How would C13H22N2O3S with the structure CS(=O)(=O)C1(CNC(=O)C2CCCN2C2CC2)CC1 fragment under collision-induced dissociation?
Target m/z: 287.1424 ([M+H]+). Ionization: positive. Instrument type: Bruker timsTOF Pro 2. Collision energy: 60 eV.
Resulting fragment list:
68.0504 : 46 C4H6N+
70.0660 : 62 C4H8N+
80.0500 : 38 C5H6N+
82.0657 : 25 C5H8N+
94.0658 : 29 C6H8N+
96.0812 : 100 C6H10N+
108.0813 : 107 C7H10N+
110.0969 : 1000 C7H12N+
